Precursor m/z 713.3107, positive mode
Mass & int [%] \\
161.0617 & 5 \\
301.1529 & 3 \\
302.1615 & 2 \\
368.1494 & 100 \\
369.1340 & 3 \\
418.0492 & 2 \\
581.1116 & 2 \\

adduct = [2M+Na]+
formula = C17H20FN5O2
smiles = O=C(c1c[nH]nc1C1CCOC1)N1CCN(c2ccc(F)cn2)CC1
instrument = Bruker timsTOF Pro 2
collision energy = 60 eV
ccs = 266.1
